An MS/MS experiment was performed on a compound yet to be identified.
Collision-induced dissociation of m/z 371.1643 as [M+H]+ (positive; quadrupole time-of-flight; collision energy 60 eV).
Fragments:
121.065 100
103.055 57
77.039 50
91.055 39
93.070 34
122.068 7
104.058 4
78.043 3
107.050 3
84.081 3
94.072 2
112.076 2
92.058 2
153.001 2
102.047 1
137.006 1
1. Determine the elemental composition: C17H26N2O5S
2. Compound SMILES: CC(C)Oc1ccc(CCNS(=O)(=O)N2CCC(C(=O)O)CC2)cc1
